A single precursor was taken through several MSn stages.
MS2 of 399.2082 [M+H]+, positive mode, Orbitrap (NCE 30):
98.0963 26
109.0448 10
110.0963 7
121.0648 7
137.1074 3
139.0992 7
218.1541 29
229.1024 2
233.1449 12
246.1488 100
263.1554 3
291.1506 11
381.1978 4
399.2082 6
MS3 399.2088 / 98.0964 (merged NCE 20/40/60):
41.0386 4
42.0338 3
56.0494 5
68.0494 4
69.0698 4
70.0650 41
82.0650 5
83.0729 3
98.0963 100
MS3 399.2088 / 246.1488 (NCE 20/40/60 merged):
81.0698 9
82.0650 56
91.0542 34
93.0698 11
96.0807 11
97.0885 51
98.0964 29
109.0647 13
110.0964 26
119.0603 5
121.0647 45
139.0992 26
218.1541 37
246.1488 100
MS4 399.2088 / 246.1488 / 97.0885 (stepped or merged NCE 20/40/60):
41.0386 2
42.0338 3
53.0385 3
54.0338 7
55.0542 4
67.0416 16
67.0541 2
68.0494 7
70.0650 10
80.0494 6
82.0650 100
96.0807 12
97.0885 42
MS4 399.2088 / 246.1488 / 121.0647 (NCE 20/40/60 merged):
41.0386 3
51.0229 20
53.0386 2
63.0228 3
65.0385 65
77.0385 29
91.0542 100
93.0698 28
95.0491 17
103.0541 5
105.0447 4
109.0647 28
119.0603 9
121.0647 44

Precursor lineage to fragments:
C23H28FN2O3+, minus C17H16FNO3 gives C6H12N+
C23H28FN2O3+, minus C8H8FNO gives C15H20NO2+, minus C9H9O2 gives C6H11N+
C23H28FN2O3+, minus C8H8FNO gives C15H20NO2+, minus C7H11NO gives C8H9O+
Q: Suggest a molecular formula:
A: C23H27FN2O3
Q: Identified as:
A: N-[(3-FLUOROPHENYL)METHYL]-3-METHYL-1-[2-(3-METHYLPHENOXY)ACETYL]PIPERIDINE-3-CARBOXAMIDE
Q: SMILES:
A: Cc1cccc(OCC(=O)N2CCCC(C)(C(=O)NCc3cccc(F)c3)C2)c1
